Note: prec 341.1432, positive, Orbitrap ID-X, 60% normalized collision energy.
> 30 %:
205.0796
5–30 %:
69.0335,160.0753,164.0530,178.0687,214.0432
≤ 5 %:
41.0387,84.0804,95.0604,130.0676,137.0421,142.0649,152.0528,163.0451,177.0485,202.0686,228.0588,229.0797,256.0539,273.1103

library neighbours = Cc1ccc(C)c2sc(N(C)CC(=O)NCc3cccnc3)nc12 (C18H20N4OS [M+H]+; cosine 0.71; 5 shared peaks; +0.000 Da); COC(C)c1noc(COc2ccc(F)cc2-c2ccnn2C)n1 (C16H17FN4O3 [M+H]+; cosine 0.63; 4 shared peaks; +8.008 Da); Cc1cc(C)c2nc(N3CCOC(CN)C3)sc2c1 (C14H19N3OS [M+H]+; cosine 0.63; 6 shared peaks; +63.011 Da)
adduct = [M+H]+
candidate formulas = C18H20N4OS (+0.4 ppm), C15H27ClFO3P (-3.3 ppm), C13H15F3N8 (-3.7 ppm), C17H24O5S (+4.3 ppm); 32 CHNOPSFCl formulas within 5 ppm
formula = C18H20N4OS
precursor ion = C18H21N4OS+
fragments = 205.0796 C11H13N2S+, 164.0530 C9H10NS+, 69.0335 C4H5O+, 41.0387 C3H5+
smiles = Cc1cc(C)c2nc(N(CCn3cccn3)C(=O)C3CC3)sc2c1
